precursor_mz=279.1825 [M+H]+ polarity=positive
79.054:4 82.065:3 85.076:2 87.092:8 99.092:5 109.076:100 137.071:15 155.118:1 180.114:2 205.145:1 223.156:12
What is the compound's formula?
C14H22N4O2
Molecular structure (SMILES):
CCC(=O)N1CCN(C(=O)Cn2nc(C)cc2C)CC1
MS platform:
Bruker timsTOF Pro 2
Collision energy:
40 eV
Collision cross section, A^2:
156.6
